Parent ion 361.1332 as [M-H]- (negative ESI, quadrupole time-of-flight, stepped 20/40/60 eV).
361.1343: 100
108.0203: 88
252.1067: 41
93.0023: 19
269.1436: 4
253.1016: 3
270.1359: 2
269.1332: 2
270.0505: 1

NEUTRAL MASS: 362.1413
FORMULA: C17H22N4O3S
FRAGMENTS: 252.1067 C13H18NO2S-; 108.0203 C4H2N3O-; 93.0023 C2H5O2S-
GROUPS: amide; sulfonamide; benzene ring; piperidine; pyrazole
SMILES: CCS(=O)(=O)N1CCC(C(=O)Nc2cn[nH]c2)(c2ccccc2)CC1
